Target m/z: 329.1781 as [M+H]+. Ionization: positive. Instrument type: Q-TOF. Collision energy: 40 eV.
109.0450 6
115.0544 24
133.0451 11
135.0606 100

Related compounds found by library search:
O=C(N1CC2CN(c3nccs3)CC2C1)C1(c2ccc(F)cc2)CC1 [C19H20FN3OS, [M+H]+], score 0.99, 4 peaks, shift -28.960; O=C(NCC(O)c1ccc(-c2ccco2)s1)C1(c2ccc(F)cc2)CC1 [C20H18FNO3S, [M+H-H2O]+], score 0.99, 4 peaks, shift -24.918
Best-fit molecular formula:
C18H21FN4O
Which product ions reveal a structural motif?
109.0450 = fluorobenzyl
Elucidated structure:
c1(F)ccccc1C1(C(=O)N2CCC(Cn3cncn3)CC2)CC1
